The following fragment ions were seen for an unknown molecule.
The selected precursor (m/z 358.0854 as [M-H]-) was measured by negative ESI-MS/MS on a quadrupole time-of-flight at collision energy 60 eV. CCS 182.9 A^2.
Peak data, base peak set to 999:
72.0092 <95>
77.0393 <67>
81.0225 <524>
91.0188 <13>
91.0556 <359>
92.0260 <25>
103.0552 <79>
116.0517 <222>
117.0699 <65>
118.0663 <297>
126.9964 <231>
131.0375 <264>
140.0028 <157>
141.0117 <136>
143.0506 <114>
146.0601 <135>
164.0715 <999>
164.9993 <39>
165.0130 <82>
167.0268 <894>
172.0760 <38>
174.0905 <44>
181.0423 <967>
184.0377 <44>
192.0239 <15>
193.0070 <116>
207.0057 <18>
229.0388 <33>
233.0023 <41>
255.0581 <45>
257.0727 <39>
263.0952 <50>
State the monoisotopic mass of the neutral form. 359.0924
Q: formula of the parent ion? C19H17ClNO4-
Empirical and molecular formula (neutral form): C19H18ClNO4
Molecular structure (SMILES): O=C(O)CN(Cc1ccccc1)C(=O)C1COc2ccc(Cl)cc2C1
